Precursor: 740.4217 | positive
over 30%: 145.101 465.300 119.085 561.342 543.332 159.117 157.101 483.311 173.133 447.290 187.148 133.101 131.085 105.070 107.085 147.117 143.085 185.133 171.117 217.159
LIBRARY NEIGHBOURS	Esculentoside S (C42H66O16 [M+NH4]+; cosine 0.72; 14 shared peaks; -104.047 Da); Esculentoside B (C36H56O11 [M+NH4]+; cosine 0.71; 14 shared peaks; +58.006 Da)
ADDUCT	[M+NH4]+
FORMULA	C38H58O13
CLASS	Triterpenoids
GROUPS	ester, lactone, alcohol, glycoside
SMILES	C1C=C2C3C4(CCC(COC5OC(CO)C(O)C(O)C5O)(OC4=O)C3(C)O)C(O)CC2(C)C2(C)CCC3C(C)(C)C(OC(C)=O)C(O)CC3(C)C12
INSTRUMENT	Orbitrap ID-X, MSn scans merged into one pseudo-MS2
COLLISION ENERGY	merged NCE 15/20/40/60
